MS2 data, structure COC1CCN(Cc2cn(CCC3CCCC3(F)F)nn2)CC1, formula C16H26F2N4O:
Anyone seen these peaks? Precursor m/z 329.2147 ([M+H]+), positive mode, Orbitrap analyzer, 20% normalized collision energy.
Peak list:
128.1070 10 C7H14NO+
167.1180 4
168.1258 8
186.1090 3
243.1668 3
269.1825 10
297.1886 4 C15H23F2N4+
301.2086 17
329.2146 100 C16H27F2N4O+
